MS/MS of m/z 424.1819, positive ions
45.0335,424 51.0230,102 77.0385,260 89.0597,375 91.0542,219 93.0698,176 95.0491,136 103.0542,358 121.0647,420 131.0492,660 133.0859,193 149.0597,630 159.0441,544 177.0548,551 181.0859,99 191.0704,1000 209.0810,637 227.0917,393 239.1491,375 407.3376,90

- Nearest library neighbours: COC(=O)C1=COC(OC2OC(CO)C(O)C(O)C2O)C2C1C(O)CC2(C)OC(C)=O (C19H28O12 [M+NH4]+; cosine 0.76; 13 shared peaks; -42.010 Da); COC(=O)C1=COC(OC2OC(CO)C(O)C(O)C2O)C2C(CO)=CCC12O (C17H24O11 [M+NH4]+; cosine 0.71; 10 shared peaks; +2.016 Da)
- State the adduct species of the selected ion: [M+NH4]+
- Elemental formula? C17H26O11
- Formula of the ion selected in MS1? C17H30NO11+
- Assigned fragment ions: 209.0810 C11H13O4+; 191.0704 C11H11O3+; 177.0548 C10H9O3+; 149.0597 C9H9O2+; 131.0492 C9H7O+
- Which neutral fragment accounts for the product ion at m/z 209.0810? C6H17NO7
- Chemical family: Prenol lipids / Terpene glycosides
- Which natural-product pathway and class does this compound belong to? Terpenoids / Monoterpenoids / Iridoids monoterpenoids
- Moieties: ester, alcohol, methoxy, glycoside
- Deduced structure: COC(=O)C1=COC(OC2OC(CO)C(O)C(O)C2O)C2C1C(O)CC2(C)O
- What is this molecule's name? Shanzhiside methyl ester
- Instrument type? Orbitrap ID-X, MSn scans merged into one pseudo-MS2
- Energy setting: merged NCE 15/20/40/60
